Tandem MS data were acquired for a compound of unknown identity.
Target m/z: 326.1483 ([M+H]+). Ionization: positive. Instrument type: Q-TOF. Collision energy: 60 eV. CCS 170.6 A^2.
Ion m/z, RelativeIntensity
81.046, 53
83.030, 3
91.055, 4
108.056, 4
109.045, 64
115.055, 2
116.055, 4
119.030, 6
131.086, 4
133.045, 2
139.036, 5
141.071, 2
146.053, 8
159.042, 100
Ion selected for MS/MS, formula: C16H19F3N3O+
MolecularFormula: C16H18F3N3O
Equivalents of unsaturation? 8
SMILES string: CCC(Cc1ccccc1C(F)(F)F)NC(=O)Cc1ncc[nH]1
